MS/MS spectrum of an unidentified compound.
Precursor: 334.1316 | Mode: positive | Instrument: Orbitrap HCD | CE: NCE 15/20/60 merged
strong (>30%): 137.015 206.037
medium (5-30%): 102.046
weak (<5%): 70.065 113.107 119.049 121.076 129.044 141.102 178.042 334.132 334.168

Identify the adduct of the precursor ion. [M+H]+. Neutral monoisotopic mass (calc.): 333.1244. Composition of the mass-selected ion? C17H21ClN3O2+. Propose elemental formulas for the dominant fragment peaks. 206.037 C11H9ClNO+, 113.107 C6H13N2+. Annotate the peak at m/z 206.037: C11H9ClNO+. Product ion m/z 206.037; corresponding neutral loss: C6H12N2O. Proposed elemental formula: C17H20ClN3O2. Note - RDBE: 9. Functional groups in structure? lactam; tertiary amine; benzene ring; piperazine; aryl chloride. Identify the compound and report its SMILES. Cc1nc(CN2CC(=O)N(C)C(C)C2)oc1-c1ccc(Cl)cc1.
